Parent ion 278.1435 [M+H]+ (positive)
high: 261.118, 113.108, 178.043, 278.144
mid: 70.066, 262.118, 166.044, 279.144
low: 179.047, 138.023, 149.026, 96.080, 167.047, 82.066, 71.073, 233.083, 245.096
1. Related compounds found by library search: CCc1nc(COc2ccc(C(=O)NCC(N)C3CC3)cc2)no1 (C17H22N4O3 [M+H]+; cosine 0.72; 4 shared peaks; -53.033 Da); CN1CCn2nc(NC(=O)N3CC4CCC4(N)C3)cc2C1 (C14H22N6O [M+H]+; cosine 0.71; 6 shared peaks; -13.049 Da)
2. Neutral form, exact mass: 277.1361
3. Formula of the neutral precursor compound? C13H19N5S
4. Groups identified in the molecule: primary amine, tertiary amine, piperidine, pyrazole, thiazole
5. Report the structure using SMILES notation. Cn1cc(-c2csc(CN3CCC(N)CC3)n2)cn1
6. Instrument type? Bruker timsTOF Pro 2
7. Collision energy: 20 eV
8. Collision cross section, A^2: 168.4
